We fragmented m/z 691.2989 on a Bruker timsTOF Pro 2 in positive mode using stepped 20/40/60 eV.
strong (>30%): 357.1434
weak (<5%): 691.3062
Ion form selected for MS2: [2M+Na]+
Which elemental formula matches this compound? C18H18N6O
What's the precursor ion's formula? C36H36N12NaO2+
